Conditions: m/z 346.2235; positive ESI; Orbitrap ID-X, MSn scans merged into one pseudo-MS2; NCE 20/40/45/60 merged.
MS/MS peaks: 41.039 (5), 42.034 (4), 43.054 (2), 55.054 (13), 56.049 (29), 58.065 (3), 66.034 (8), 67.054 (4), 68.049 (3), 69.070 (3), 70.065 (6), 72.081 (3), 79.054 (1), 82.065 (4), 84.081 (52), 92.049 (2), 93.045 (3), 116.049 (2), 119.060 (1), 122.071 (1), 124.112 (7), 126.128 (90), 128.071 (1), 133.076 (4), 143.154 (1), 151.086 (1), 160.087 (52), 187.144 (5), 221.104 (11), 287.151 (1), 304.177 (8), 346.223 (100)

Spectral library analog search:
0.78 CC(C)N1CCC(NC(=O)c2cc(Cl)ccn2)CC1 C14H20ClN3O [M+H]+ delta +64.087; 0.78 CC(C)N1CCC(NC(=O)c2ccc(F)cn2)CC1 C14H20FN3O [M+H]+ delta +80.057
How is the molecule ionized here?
[M+H]+
Theoretical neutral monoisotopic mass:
345.2165
Which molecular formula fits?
C18H27N5O2
Give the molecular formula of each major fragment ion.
160.087 C9H10N3+; 126.128 C8H16N+; 84.081 C5H10N+
Motif-indicating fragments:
84.081 = tetrahydropyridinium (piperidine type), 70.065 = pyrrolinium (proline/pyrrolidine immonium)
Unsaturation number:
8
Any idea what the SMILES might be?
Cc1cc(N2CC3OC(=O)N(C4CCN(C(C)C)CC4)C3C2)ncn1
